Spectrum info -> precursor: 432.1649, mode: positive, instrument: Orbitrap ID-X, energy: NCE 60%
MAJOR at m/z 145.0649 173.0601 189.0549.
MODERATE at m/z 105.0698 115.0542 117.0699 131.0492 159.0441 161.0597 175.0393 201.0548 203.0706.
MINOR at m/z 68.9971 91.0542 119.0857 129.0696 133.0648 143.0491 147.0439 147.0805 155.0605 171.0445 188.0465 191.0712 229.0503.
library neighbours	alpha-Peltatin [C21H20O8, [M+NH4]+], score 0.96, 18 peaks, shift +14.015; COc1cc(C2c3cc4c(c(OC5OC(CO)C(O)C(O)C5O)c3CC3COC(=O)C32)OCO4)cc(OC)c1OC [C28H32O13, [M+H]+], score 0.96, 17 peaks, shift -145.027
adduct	[M+NH4]+
neutral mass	414.1315
formula	C22H22O8
class	Lignans, neolignans and related compounds / Lignan lactones
smiles	c1(OC)cc(C2c3cc4c(c(O)c3CC3COC(=O)C32)OCO4)cc(OC)c1OC
name	beta-Peltatin
reported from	Podophyllum peltatum, Sinopodophyllum hexandrum, Linum flavum, Linum capitatum and others
